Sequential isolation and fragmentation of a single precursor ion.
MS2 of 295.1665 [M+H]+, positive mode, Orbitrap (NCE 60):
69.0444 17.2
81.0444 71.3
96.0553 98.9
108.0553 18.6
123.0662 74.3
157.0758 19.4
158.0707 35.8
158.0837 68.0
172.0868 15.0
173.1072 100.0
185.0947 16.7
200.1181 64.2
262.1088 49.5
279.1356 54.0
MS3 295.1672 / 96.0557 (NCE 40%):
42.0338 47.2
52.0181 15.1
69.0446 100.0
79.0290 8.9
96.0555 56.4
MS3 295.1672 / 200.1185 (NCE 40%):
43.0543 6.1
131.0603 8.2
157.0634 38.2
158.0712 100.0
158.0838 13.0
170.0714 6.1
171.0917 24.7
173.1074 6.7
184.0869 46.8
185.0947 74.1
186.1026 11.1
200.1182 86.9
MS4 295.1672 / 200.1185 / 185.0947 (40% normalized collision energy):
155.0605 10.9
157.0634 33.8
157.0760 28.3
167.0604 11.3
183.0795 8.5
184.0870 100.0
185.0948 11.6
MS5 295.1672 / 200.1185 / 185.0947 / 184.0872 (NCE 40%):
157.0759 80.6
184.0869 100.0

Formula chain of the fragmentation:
C16H19N6+, minus C12H13N3 gives C4H6N3+
C16H19N6+, minus C4H5N3 gives C12H14N3+, minus CH3 gives C11H11N3+, minus H gives C11H10N3+
Formula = C16H18N6
Smiles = C(Nc1ncnc2ccc(C(C)C)cc12)c1nccc(N)n1
